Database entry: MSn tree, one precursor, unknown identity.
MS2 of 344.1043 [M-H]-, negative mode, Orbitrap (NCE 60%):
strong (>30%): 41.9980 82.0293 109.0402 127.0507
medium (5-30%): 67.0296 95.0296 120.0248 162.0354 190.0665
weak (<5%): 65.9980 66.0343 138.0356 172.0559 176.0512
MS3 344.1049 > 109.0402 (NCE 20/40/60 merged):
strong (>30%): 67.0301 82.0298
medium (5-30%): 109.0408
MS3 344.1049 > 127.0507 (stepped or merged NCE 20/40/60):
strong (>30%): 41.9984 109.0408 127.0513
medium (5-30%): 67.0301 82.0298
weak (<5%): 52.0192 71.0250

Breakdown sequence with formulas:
C17H15FN3O4- -(C12H10FNO3)-> C5H5N2O-
C17H15FN3O4- -(C12H8FNO2)-> C5H7N2O2-
- Identify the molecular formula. C17H16FN3O4
- Canonical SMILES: O=C1CCC(NC(=O)CCc2ncc(-c3ccc(F)cc3)o2)C(=O)N1
